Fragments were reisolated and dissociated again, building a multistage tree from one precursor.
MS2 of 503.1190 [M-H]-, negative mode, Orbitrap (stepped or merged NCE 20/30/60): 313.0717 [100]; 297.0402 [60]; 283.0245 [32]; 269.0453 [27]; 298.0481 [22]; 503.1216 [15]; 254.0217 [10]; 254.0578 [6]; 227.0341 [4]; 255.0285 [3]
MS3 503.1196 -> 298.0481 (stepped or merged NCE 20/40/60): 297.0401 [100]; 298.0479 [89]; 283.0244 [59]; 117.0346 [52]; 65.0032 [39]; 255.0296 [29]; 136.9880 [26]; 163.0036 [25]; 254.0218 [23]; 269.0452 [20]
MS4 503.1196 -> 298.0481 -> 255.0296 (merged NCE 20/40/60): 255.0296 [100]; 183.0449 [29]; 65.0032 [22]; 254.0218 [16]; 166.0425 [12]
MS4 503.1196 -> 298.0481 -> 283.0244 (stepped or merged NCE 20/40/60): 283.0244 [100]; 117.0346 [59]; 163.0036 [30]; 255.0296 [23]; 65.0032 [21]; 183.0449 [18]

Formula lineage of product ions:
C24H23O12- -(C8H13O6)-> C16H10O6- -(C2H3O)-> C14H7O5-
C24H23O12- -(C8H13O6)-> C16H10O6- -(CH3)-> C15H7O6-
1. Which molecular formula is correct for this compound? C24H24O12
2. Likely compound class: Flavonoids
3. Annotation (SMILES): COC(=O)C1OC(Oc2cc3oc(-c4ccc(OC)cc4)cc(=O)c3c(O)c2OC)C(O)C(O)C1O
4. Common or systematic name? Comanthosid A
5. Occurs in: Comanthosphace japonica
